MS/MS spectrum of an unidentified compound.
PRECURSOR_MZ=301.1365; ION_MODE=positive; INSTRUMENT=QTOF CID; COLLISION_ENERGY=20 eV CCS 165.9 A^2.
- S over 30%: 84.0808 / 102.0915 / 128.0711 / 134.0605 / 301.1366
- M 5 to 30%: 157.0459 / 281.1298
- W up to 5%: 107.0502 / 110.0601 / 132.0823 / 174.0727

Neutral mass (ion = [M+H]+): 301.1365 - 1.0073 = 300.1292 Da.
Taking C14H18F2N2O3 from the 37 candidates at 10 ppm (+2.2 ppm error, RDBE 6).
Fragment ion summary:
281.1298 C14H18FN2O3+, loss of hydrogen fluoride (FH)
134.0605 C8H8NO+, loss of C6H11F2NO2
128.0711 C6H10NO2+, loss of C8H9F2NO
102.0915 C5H12NO+, loss of C9H7F2NO2
84.0808 C5H10N+, loss of C9H9F2NO3; tetrahydropyridinium (piperidine type)
Substructures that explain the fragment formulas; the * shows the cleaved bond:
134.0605 *C(=O)NCc1ccccc1*
128.0711 *C(=O)N1CCC(O)CC1
102.0915 *N1CCC(O)CC1
84.0808 *C1CCN(*)CC1
The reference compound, O=C(NCc1ccccc1OC(F)F)N1CCC(O)CC1, has the formula C14H18F2N2O3.
